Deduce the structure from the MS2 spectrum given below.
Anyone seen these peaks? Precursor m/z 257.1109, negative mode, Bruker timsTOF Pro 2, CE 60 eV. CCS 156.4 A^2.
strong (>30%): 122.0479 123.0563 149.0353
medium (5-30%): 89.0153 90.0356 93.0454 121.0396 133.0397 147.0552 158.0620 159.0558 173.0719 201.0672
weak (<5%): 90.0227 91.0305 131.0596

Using [M-H]-, the arithmetic 257.1109 + 1.0073 gives 258.1182 Da for M.
Exam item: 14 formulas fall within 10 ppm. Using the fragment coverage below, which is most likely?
C12H16F2N2O2 +0.7 ppm, 84%
C7H17ClF2N6 +4.1 ppm, 51%
C15H15FN2O +5.2 ppm, 64%
C10H21F2O3P -5.7 ppm, 50%
C12H19FN2OS -7.9 ppm, 54%
Unlike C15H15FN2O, C12H16F2N2O2 can explain m/z 149.0353, namely as C7H5N2O2-.
In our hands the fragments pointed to C12H16F2N2O2: +0.7 ppm, RDBE 5.
Proposed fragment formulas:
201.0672 C11H9N2O2-, loss of CH6F2
149.0353 C7H5N2O2-, loss of C5H10F2
133.0397 C7H5N2O-, loss of C5H10F2O
123.0563 C6H7N2O-, loss of C6H8F2O
122.0479 C6H6N2O-, loss of C6H9F2O
Product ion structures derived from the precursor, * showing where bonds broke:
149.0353 *C(=O)Nc1ccc(C)nc1O
133.0397 *C(=O)Nc1ccc(C)nc1*
123.0563 *Nc1ccc(C)nc1O
122.0479 *Nc1ccc(C)nc1O
The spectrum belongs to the C12H16F2N2O2 compound Cc1ccc(NC(=O)C(C)(C)CC(F)F)c(O)n1.
